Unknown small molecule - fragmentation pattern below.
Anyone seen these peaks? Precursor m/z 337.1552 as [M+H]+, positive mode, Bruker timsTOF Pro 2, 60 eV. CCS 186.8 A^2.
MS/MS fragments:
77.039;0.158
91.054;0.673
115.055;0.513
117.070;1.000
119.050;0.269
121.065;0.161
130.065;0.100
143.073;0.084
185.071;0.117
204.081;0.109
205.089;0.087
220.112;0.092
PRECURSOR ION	C20H21N2O3+
FRAGMENTS	119.050 C8H7O+; 115.055 C9H7+; 91.054 C7H7+
FORMULA	C20H20N2O3
SMILES	COC(C(=O)NCc1ncc(-c2ccc(C)cc2)o1)c1ccccc1
